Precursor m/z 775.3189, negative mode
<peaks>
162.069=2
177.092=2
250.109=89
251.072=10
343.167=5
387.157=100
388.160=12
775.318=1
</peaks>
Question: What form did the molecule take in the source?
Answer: [2M-H]-
Question: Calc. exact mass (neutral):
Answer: 388.1634
Question: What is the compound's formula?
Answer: C20H24N2O6
Question: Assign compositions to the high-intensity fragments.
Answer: 387.157 C20H23N2O6-; 343.167 C19H23N2O4-; 250.109 C13H16NO4-
Question: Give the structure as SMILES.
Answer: COc1cc2c(cc1OC)C(CC(=O)O)N(C(=O)Cc1c(C)noc1C)CC2
Question: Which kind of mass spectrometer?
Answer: Bruker timsTOF Pro 2
Question: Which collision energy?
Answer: stepped 20/40/60 eV
Question: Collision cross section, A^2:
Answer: 269.2
